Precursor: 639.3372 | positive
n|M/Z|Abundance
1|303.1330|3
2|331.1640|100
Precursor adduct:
[2M+Na]+
Monoisotopic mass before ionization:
308.1736
Proposed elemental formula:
C16H24N2O4
Give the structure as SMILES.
COCC1CN(C(=O)c2coc(C3CCC3)n2)CC(C)(C)O1
Instrument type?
Bruker timsTOF Pro 2
Collision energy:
60 eV
CCS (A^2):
261.6
